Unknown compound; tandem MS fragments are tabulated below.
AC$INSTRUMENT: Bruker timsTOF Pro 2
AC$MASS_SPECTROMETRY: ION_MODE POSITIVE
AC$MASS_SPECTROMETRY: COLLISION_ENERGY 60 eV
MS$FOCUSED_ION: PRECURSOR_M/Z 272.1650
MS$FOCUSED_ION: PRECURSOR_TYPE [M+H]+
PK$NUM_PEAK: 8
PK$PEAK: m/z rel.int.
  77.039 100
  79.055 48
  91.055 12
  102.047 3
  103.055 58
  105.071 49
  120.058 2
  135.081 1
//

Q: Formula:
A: C17H21NO2
Q: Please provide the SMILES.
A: c1ccc(CNC(CO)c2ccccc2)c(C)c1OC
